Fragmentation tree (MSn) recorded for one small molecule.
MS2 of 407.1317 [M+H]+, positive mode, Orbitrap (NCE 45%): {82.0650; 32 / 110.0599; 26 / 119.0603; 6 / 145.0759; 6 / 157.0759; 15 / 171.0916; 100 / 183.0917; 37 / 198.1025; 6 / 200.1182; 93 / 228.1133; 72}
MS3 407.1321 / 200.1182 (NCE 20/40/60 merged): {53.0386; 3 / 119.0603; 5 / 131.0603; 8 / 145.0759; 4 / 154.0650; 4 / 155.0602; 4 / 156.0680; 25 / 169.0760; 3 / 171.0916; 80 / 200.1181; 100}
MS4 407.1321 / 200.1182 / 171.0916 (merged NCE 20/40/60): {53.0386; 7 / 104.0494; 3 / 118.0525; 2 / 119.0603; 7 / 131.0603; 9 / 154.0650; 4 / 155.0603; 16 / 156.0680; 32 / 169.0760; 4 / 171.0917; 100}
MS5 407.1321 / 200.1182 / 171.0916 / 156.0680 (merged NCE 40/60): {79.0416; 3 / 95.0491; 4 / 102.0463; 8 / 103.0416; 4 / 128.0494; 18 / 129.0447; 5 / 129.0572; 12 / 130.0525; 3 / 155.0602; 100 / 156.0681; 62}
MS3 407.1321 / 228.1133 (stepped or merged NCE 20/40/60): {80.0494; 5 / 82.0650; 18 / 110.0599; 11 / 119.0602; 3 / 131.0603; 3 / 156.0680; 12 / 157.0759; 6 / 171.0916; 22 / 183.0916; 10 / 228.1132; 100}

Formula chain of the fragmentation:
C22H17F2N4O2+, minus C10H3F2NO2 gives C12H14N3+, minus CH3N gives C11H11N2+, minus CH3 gives C10H8N2+
C22H17F2N4O2+, minus C9H3F2NO gives C13H14N3O+
1. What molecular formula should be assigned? C22H16F2N4O2
2. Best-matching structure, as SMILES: C1(c2c[nH]c3ncccc23)=CCN(C(=O)C(=O)Nc2c(F)cc(C#C)cc2F)CC1
